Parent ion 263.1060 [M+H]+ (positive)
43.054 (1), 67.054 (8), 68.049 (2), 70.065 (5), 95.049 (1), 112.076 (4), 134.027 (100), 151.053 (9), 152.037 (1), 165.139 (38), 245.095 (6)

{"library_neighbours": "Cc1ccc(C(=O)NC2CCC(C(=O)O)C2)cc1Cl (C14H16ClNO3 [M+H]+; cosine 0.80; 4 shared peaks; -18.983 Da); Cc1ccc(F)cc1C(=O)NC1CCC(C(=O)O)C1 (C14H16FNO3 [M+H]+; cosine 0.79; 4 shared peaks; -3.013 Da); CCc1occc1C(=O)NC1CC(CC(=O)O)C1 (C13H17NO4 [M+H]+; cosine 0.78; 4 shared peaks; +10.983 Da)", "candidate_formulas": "C10H18N2O4S (0.0 ppm), C10H15F5O2 (-1.9 ppm), C13H14F4O (+2.5 ppm), C11H11FN6O (+3.4 ppm), C7H16F2N2O6 (+4.1 ppm); 10 CHNOPSFCl formulas within 5 ppm", "formula": "C10H18N2O4S", "fragments": "245.095 C10H17N2O3S+; 151.053 C4H11N2O2S+; 134.027 C4H8NO2S+; 70.065 C4H8N+; 67.054 C5H7+", "diagnostic_ions": "70.065 = pyrrolinium (proline/pyrrolidine immonium)", "smiles": "O=C(O)C1CCC(NS(=O)(=O)N2CCCC2)C1", "instrument": "Orbitrap ID-X", "collision_energy": "30% (normalized)"}
